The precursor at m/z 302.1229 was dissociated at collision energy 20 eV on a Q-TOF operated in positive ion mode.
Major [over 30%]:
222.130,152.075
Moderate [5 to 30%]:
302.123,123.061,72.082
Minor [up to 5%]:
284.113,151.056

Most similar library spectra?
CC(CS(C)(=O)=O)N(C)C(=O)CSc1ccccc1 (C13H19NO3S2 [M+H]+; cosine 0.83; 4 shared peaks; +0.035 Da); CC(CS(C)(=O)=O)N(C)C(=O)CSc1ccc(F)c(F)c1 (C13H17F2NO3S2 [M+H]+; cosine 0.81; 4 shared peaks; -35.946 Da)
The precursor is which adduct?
[M+H]+
Monoisotopic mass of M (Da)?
301.1148
What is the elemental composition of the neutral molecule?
C14H20FNO3S
Main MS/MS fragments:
222.130 C13H17FNO+, 152.075 C5H14NO2S+, 151.056 C9H8FO+, 123.061 C8H8F+, 72.082 C4H10N+
Groups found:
amide; sulfone; benzene ring; aryl fluoride
Give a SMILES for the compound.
Fc1cccc(CCC(=O)NCC(C)(C)S(C)(=O)=O)c1
